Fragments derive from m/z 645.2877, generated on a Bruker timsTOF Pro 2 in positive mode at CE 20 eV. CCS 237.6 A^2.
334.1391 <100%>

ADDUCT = [2M+Na]+
FORMULA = C14H21N3O5
